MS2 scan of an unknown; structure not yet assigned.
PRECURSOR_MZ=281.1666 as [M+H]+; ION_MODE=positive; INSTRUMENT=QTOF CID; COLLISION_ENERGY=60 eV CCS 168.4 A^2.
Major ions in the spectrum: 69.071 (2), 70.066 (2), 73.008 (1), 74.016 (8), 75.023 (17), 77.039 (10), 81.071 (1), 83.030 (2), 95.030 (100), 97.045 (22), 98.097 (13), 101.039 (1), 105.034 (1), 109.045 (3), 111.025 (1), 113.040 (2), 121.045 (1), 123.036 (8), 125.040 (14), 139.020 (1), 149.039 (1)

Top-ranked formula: C15H21FN2O2. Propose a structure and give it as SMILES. N1(C(=O)CCOc2ccc(F)cc2)CCC(N)CC1C.
